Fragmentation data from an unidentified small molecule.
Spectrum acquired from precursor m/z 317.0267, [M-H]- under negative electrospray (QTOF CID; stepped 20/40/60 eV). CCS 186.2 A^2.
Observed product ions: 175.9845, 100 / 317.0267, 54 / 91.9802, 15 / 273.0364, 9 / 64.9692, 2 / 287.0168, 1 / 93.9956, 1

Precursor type [M-H]-; M(neutral) = 317.0267 + 1.0073 = 318.0340 Da.
For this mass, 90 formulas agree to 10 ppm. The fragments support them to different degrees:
C13H11N4O2PS -0.2 ppm, 100%
C13H13Cl2FN2O2 +0.5 ppm, 100%
C8H10ClF3N4O4 -0.9 ppm, 100%
C11H14N2O5S2 -1.4 ppm, 100%
Result: C11H14N2O5S2 (-1.4 ppm, RDBE 6). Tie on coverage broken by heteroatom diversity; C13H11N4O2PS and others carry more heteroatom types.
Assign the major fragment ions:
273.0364 C10H13N2O3S2-, loss of carbon dioxide (CO2)
175.9845 C5H6NO2S2-, loss of C6H7NO3
91.9802 CH2NO2S-, loss of C10H11NO3S
Candidate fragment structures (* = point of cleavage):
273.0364 *C1CCN(C(=O)c2cc(S(=O)(=O)NC)cs2)C1
175.9845 *c1cc(S(=O)(=O)NC)cs1
91.9802 *S(=O)(=O)NC
Candidate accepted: CNS(=O)(=O)c1csc(C(=O)N2CCC(C(=O)O)C2)c1, C11H14N2O5S2.
